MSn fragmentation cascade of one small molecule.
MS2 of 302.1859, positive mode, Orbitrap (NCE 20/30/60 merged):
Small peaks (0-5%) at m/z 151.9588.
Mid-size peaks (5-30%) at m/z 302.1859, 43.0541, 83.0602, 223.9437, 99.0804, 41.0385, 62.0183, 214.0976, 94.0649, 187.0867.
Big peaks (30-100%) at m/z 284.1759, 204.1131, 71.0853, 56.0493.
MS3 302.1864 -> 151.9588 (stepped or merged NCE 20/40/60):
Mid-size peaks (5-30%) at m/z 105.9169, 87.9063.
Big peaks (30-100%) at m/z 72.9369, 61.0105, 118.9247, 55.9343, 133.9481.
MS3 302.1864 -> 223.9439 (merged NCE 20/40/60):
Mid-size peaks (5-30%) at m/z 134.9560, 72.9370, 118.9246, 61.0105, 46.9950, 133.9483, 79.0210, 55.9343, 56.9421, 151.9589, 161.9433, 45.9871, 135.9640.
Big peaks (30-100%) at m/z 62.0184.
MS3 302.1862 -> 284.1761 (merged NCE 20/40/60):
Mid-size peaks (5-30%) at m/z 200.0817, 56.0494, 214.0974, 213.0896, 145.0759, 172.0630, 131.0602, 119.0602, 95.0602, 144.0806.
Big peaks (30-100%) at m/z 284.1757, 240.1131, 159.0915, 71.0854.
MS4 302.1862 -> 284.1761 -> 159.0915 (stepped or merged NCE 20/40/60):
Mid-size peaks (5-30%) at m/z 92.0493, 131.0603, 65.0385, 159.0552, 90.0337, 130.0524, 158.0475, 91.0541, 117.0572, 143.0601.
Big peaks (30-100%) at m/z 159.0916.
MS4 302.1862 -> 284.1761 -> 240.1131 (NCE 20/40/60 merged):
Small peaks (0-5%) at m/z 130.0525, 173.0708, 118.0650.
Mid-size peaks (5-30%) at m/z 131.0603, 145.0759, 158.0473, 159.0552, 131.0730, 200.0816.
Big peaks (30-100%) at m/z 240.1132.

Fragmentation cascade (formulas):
C17H24N3O2+ -(H2O)-> C17H22N3O+ -(C7H11NO)-> C10H11N2+
C17H24N3O2+ -(H2O)-> C17H22N3O+ -(C3H8)-> C14H14N3O+
Question: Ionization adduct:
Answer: [M+H]+
Question: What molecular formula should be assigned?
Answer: C17H23N3O2
Question: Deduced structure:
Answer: CCCC(C)C(=O)Nc1c(C)n(C)n(-c2ccccc2)c1=O
Question: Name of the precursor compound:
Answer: N-(1,5-dimethyl-3-oxo-2-phenyl-2,3-dihydro-1H-pyrazol-4-yl)-2-methylpentanamide
